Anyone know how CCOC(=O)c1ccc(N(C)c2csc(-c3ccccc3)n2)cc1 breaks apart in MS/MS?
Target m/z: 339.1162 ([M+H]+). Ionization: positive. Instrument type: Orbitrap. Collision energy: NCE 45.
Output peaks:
strong (>30%): 91.054 [C7H7+] 131.073 [C9H9N+] 149.030 163.045 174.038 [C10H8NS+] 252.072 [C15H12N2S+] 265.081 [C16H13N2S+] 266.088 [C16H14N2S+] 267.096 [C16H15N2S+] 296.063 [C16H12N2O2S+] 311.086 [C17H15N2O2S+]
medium (5-30%): 104.049 [C7H6N+] 121.011 130.065 [C9H8N+] 162.037 [C9H8NS+] 164.053 176.071 [C10H10NO2+] 193.020 208.043 221.051
